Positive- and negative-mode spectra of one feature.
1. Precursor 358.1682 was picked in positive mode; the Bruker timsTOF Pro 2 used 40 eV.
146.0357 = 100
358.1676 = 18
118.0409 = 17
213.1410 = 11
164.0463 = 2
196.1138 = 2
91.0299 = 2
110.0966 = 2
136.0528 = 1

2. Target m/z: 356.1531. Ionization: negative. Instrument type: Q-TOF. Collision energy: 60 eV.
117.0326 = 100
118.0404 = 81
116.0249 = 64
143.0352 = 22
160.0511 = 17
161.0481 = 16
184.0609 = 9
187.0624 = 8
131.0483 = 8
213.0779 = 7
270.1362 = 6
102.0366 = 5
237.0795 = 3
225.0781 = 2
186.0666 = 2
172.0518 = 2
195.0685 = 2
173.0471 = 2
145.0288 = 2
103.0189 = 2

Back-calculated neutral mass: 357.1609 from 358.1682 as [M+H]+, 357.1604 from 356.1531 as [M-H]-.
{"formula": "C18H20FN5O2", "fragments": "from the [M-H]- precursor, 213.0779 C11H9N4O-; 187.0624 C9H7N4O-; 143.0352 C7H3N4-; 118.0404 C6H4N3-; 116.0249 C6H2N3-", "smiles": "O=C(c1cncc2nc[nH]c12)N1C2CCCC1CN(C(=O)C1(F)CC1)C2", "name": "3-(1-fluorocyclopropanecarbonyl)-9-{1H-imidazo[4,5-c]pyridine-7-carbonyl}-3,9-diazabicyclo[3.3.1]nonane"}
